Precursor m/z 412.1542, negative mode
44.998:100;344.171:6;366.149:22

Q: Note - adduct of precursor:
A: [M+HCOO]-
Q: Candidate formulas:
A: C20H21F4NO (+0.2 ppm), C14H23F2N3O6 (+1.4 ppm), C17H25N3O4S (-1.6 ppm), C12H25F4N3O3S (+2.0 ppm), C14H26FN3O5S (-4.7 ppm); 37 CHNOPSFCl formulas within 5 ppm
Q: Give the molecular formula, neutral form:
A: C17H25N3O4S
Q: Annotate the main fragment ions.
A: 366.149 C17H24N3O4S-
Q: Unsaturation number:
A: 7
Q: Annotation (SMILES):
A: c1cc(OC)ccc1S(=O)(=O)N1CC(NC(=O)N2CCC(C)CC2)C1
Q: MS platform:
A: Orbitrap ID-X
Q: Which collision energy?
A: NCE 20%
